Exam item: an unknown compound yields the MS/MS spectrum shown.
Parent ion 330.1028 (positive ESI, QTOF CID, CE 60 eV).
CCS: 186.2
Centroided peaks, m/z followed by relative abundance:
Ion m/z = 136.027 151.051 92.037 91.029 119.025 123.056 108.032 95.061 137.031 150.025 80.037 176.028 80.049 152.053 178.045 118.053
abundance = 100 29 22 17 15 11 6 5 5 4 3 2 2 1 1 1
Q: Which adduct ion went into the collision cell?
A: [M+H]+
Q: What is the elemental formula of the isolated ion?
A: C15H16N5O2S+
Q: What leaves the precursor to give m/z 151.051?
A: C8H9N3S
Q: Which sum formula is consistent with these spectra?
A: C15H15N5O2S
Q: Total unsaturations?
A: 11
Q: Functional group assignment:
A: methoxy, secondary amine, nitrile, urea, pyridine, thiophene
Q: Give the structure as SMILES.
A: COc1ncccc1NC(=O)Nc1sc2c(c1C#N)CCNC2
